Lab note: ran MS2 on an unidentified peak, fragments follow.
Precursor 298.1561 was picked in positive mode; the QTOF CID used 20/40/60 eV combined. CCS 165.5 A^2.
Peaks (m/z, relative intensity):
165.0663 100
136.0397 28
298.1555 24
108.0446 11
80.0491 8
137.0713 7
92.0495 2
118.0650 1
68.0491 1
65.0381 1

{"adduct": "[M+H]+", "neutral_mass": "297.1477", "precursor_ion": "C17H20N3O2+", "fragments": "165.0663 C8H9N2O2+, 137.0713 C7H9N2O+, 136.0397 C7H6NO2+, 108.0446 C6H6NO+", "formula": "C17H19N3O2", "rdbe": "10", "groups": "amide; benzene ring", "smiles": "Cc1nn(C)c(=O)c(C(=O)N2CC(C)c3ccccc32)c1C", "name": "2,5,6-trimethyl-4-(3-methyl-2,3-dihydro-1H-indole-1-carbonyl)-2,3-dihydropyridazin-3-one"}
